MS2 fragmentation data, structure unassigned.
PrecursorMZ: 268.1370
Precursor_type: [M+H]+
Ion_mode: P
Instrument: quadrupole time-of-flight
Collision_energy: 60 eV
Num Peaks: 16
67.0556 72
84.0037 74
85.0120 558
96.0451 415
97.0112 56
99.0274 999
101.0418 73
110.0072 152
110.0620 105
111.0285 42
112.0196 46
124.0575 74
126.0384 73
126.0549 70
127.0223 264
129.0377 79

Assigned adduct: [M+H]+. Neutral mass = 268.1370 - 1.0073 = 267.1297 Da.
11 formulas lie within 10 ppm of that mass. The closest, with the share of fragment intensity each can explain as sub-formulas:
C14H21NO2S +1.6 ppm, 99%
C11H22FNO3S -2.7 ppm, 64%
C9H22ClN5S +4.8 ppm, 73%
C7H18FN7OS +7.4 ppm, 91%
Formula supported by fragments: C14H21NO2S, +1.6 ppm, RDBE 5.
Fragment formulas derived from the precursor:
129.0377 C6H9OS+, loss of C8H13NO
127.0223 C6H7OS+, loss of C8H15NO
126.0384 C6H8NS+, loss of C8H14O2
110.0072 C5H4NS+, loss of C9H18O2
101.0418 C5H9S+, loss of C9H13NO2
99.0274 C5H7S+, loss of C9H15NO2
96.0451 C5H6NO+, loss of C9H16OS
85.0120 C4H5S+, loss of C10H17NO2
84.0037 C4H4S+, loss of C10H18NO2
Annotation: O=C1CC2(CCSC2)C(=O)N1CC1CCCCC1, C14H21NO2S
